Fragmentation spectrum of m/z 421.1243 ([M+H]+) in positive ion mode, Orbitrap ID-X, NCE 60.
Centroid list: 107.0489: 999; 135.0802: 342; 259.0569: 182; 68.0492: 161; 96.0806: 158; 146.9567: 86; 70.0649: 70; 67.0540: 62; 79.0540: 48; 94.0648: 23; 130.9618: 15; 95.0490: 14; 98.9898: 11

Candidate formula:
C20H24N2O4S2
SMILES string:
CCOc1ccc(CC(=O)N2CC3CC2CC3NS(=O)(=O)c2cccs2)cc1
